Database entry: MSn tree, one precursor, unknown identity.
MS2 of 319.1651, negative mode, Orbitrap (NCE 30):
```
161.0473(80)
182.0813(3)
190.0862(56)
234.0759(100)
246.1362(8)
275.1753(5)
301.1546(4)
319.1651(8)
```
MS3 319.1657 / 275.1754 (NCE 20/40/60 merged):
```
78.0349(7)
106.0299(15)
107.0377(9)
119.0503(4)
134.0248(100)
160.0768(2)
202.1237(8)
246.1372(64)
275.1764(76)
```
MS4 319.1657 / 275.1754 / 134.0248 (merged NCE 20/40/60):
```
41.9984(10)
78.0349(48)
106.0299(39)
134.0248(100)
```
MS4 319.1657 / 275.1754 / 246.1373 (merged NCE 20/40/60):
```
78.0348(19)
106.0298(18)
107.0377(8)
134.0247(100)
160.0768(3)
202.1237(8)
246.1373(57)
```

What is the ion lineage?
C17H23N2O4-, minus CO2 gives C16H23N2O2-, minus C9H19N gives C7H4NO2-
C17H23N2O4-, minus CO2 gives C16H23N2O2-, minus C2H5 gives C14H18N2O2-
1. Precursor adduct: [M-H]-
2. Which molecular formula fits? C17H24N2O4
3. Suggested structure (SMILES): CCOc1ccc(NC(=O)CC(C(=O)O)N2CCCCC2)cc1
